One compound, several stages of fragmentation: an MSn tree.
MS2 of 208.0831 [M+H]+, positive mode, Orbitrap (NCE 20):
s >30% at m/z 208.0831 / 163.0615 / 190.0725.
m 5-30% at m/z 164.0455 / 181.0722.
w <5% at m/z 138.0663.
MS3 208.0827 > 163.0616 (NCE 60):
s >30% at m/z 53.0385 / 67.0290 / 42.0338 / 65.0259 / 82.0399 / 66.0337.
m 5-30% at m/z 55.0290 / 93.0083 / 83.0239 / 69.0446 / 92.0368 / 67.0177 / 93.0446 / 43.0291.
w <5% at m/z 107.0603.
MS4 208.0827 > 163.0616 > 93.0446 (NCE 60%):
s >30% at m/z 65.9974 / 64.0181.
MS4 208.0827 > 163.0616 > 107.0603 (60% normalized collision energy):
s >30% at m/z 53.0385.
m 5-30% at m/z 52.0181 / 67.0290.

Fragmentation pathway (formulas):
C8H10N5O2+ -(CH3NO)-> C7H7N4O+ -(C2H2N2O)-> C5H5N2+
C8H10N5O2+ -(CH3NO)-> C7H7N4O+ -(CN2O)-> C6H7N2+
{"formula": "C8H9N5O2", "smiles": "Cc1nn(C)c(-n2cncn2)c1C(=O)O", "name": "1,3-dimethyl-5-(1H-1,2,4-triazol-1-yl)-1H-pyrazole-4-carboxylic acid"}
